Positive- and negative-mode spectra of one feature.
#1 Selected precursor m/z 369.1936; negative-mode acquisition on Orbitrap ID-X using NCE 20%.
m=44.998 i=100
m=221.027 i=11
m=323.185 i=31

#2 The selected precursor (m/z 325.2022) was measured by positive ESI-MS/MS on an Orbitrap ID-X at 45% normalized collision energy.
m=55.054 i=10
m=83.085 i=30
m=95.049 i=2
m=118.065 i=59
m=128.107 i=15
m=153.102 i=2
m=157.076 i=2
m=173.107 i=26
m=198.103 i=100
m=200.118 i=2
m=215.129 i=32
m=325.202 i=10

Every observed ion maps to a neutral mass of 324.1954 from 369.1936 as [M+HCOO]-, 324.1949 from 325.2022 as [M+H]+.
Question: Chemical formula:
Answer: C19H24N4O
Question: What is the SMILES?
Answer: Cc1nn(-c2ccccc2)c(C)c1C=NNC(=O)C1CCCCC1
